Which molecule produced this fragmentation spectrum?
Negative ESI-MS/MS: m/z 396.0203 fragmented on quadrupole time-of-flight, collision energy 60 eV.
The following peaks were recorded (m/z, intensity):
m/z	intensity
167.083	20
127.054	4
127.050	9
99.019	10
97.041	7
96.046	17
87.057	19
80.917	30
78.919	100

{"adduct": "[M-H]-", "formula": "C15H16BrN3O5", "smiles": "CC(NC(=O)CNC(=O)c1ccc(Br)o1)C(=O)NCc1ccco1"}
